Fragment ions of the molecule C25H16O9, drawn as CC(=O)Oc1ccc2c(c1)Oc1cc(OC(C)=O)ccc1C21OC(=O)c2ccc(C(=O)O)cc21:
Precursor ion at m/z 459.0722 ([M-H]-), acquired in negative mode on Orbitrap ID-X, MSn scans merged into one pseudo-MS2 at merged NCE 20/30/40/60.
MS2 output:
strong (>30%): 373.0702 [C22H13O6-] 329.0805 [C21H13O4-] 286.0626 285.0548
medium (5-30%): 459.0705 [C25H15O9-] 328.0728 [C21H12O4-] 287.0705
weak (<5%): 331.0597 [C20H11O5-]
